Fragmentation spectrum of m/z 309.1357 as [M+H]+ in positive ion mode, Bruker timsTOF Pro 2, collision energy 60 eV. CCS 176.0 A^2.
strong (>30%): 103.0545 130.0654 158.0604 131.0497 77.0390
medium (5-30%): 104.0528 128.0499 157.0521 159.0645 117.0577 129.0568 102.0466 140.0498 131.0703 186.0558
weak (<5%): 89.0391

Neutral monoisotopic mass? 308.1273
Top-ranked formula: C17H16N4O2
Fragment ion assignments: 186.0558 C11H8NO2+; 158.0604 C10H8NO+; 140.0498 C10H6N+; 130.0654 C9H8N+; 129.0568 C9H7N+; 128.0499 C9H6N+; 117.0577 C8H7N+; 77.0390 C6H5+
Give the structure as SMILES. Cc1nccc(CNC(=O)c2ccc(-c3ccco3)nc2C)n1
